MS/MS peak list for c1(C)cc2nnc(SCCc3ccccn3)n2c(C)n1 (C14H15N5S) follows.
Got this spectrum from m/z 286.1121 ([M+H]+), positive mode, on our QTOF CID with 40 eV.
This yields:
78.0339 Th / 8.2 (C5H4N+), 80.0495 Th / 2.5 (C5H6N+), 106.0657 Th / 100.0 (C7H8N+), 123.0798 Th / 6.7, 148.0750 Th / 4.9 (C7H8N4+), 181.0546 Th / 21.6 (C7H9N4S+)
